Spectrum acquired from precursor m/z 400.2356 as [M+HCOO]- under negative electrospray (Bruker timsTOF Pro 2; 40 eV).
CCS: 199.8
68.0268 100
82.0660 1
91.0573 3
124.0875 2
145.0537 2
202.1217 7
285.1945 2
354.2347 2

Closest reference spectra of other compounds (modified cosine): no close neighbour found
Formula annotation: C20H29N5O
Which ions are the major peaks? 68.0268 C2H2N3-
Which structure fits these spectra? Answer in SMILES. Cc1cccc(C(NC(=O)N2CCCC(n3cncn3)C2)C(C)(C)C)c1
